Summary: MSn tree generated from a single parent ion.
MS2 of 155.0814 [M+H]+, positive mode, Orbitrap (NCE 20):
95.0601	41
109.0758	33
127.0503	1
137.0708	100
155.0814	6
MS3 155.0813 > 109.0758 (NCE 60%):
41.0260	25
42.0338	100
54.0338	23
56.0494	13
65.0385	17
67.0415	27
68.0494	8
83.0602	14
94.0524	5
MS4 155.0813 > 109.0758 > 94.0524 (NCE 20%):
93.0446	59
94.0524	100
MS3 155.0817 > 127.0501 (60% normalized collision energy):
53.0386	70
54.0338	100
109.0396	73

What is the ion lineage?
C7H11N2O2+ -(CH2O2)-> C6H9N2+ -(CH3)-> C5H6N2+
C7H11N2O2+ -(C2H4)-> C5H7N2O2+
Proposed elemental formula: C7H10N2O2
Known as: 3-(1-methyl-1H-pyrazol-3-yl)propanoic acid
Connectivity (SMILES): Cn1ccc(CCC(=O)O)n1
